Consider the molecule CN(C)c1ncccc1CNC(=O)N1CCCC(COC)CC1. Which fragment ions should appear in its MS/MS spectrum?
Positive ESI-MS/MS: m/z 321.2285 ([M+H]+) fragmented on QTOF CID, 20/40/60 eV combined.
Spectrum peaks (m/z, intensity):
92.050 36
94.066 3
102.055 2
108.075 5
112.113 3
123.092 40
135.093 100
138.092 2
144.139 16
170.118 6
178.098 90
321.229 16
CCS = 175.6
